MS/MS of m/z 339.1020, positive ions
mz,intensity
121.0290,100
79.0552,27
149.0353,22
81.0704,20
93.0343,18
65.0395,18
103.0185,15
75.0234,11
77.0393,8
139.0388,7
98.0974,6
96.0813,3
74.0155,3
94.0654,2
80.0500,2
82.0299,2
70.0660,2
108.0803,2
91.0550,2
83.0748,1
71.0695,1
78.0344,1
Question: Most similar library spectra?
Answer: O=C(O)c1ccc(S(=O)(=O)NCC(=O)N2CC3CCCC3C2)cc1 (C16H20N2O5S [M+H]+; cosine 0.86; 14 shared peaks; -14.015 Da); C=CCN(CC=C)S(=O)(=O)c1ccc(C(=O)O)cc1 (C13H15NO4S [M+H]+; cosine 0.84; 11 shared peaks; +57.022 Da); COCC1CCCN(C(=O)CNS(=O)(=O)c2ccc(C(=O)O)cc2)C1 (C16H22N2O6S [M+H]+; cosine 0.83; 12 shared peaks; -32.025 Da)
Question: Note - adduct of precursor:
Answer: [M+H]+
Question: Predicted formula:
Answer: C15H18N2O5S
Question: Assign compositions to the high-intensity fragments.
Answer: 121.0290 C7H5O2+; 81.0704 C6H9+; 79.0552 C6H7+
Question: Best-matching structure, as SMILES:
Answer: c1cc(C(=O)O)ccc1S(=O)(=O)NCC(=O)N1CCC=C(C)C1
Question: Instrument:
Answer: Bruker timsTOF Pro 2
Question: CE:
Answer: 60 eV
Question: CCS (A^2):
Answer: 182.4
